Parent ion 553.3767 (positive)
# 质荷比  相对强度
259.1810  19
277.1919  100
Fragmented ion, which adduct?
[2M+H]+
Formula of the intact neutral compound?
C16H24N2O2
Interpreted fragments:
277.1919 C16H25N2O2+; 259.1810 C16H23N2O+
Resolved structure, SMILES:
NC(=O)c1cccc(CNCC2(O)CCCCCC2)c1
Instrument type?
Bruker timsTOF Pro 2
Collision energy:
20 eV
CCS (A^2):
233.4
